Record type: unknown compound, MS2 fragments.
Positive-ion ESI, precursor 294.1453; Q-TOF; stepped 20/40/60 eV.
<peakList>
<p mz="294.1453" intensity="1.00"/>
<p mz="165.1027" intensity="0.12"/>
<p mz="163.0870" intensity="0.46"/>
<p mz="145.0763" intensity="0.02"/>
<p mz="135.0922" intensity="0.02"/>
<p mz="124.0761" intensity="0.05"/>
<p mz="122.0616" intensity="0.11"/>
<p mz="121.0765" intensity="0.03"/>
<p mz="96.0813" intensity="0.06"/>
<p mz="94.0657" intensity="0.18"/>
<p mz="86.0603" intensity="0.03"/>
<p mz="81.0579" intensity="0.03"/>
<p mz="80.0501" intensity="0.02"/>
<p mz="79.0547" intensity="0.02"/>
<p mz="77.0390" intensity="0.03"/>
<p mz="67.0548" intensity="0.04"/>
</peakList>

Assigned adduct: [M+H]+. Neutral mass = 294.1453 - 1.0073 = 293.1380 Da.
Q: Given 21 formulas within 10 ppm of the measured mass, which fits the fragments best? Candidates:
C14H19N3O4 +1.6 ppm, 91%
C12H16FN7O -6.9 ppm, 91%
C12H18F3N3O2 +9.9 ppm, 60%
Result: C14H19N3O4 (+1.6 ppm, RDBE 7). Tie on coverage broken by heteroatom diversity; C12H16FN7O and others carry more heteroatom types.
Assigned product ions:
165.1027 C9H13N2O+, loss of C5H7NO3
163.0870 C9H11N2O+, loss of C5H9NO3
We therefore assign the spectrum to Cc1ncc(C(=O)N2CCOC(C(=O)O)C2)c(C(C)C)n1, a compound of formula C14H19N3O4.
